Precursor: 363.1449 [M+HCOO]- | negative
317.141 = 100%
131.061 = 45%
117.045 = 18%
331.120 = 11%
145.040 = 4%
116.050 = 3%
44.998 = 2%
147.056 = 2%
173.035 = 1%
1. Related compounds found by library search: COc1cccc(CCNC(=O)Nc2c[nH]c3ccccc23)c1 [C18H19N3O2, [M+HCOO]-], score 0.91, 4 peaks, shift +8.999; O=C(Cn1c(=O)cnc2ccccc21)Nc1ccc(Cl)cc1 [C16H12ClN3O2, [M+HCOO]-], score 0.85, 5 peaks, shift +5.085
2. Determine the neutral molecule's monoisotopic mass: 318.1481
3. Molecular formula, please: C19H18N4O
4. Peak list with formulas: 317.141 C19H17N4O-, 131.061 C8H7N2-, 116.050 C8H6N-
5. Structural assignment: O=C(NCCn1ccc2ccccc21)Nc1c[nH]c2ccccc12
6. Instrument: Orbitrap ID-X
7. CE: merged NCE 15/20/60
